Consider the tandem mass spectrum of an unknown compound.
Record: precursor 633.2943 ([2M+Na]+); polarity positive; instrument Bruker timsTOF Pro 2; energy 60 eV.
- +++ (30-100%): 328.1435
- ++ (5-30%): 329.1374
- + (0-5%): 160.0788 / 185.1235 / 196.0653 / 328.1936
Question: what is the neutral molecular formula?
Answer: C19H19N3O
Question: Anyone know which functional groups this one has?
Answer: lactam, secondary amine, nitrile, benzene ring
Question: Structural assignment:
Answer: CC(NCC1CC(=O)Nc2ccccc21)c1cccc(C#N)c1
